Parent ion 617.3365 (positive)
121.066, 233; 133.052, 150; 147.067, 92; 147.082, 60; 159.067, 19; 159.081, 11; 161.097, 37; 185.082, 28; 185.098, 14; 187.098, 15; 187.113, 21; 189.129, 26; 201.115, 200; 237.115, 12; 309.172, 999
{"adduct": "[2M+H]+", "formula": "C18H20N4O", "fragments": "309.172 C18H21N4O+, 201.115 C11H13N4+, 147.067 C7H7N4+, 133.052 C6H5N4+, 121.066 C8H9O+", "smiles": "COc1ccc(CC2CCN(c3cnc(C#N)cn3)CC2)cc1", "instrument": "Bruker timsTOF Pro 2", "collision_energy": "60 eV", "ccs": "271.5"}
